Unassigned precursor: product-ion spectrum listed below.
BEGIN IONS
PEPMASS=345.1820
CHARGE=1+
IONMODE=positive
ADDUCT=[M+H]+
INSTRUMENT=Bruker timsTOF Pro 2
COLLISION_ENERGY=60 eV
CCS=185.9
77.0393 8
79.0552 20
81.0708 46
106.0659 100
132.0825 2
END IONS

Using [M+H]+, the arithmetic 345.1820 - 1.0073 gives 344.1747 Da for M.
formula_candidates=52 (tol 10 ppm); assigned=C19H24N2O4; error=+3.2 ppm; rdbe=9
Candidate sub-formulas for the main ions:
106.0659 C7H8N+, loss of C12H17NO4
81.0708 C6H9+, loss of C13H16N2O4
79.0552 C6H7+, loss of C13H18N2O4
77.0393 C6H5+, loss of C13H20N2O4; phenyl
These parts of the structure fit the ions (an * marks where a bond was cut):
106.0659 *Cc1ccc(N*)cc1
81.0708 *C1CCC(*)CC1
77.0393 *c1ccc(*)cc1
Formula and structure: C19H24N2O4; COC(=O)C1CCC(Nc2ccc(CC3CC(=O)NC3=O)cc2)CC1
